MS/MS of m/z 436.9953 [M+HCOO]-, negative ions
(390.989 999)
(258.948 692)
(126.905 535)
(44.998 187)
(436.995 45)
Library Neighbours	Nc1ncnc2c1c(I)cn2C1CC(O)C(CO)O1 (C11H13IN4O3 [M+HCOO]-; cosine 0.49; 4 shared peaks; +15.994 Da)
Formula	C11H13IN4O4
Class	Nucleosides, nucleotides, and analogues / Pyrrolopyrimidine nucleosides and nucleotides
Smiles	n1(C2OC(CO)C(O)C2O)cc(I)c2c(N)ncnc21
Name	5-Iodotubercidin
Instrument	Orbitrap ID-X
Collision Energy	stepped or merged NCE 15/20/60
